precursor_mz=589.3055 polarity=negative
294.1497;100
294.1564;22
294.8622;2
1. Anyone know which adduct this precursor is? [2M-H]-
2. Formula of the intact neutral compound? C19H21NO2
3. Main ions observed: 294.1497 C19H20NO2-
4. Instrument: Bruker timsTOF Pro 2
5. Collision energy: 20 eV
6. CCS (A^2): 240.1
